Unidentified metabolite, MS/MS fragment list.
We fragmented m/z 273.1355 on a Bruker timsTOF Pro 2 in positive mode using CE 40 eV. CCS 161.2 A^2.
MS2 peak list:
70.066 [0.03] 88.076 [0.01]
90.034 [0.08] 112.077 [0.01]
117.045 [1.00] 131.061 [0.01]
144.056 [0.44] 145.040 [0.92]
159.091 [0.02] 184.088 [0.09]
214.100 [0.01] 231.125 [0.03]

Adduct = [M+H]+
Neutral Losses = C2H2O (ketene) to 231.125
Formula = C14H16N4O2
Smiles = CC(=O)N1CC(C)(NC(=O)c2cc3cccn3cn2)C1
